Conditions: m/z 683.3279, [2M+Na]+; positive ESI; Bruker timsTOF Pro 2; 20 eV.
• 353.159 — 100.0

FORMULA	C17H22N4O3
PRECURSOR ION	C34H44N8NaO6+
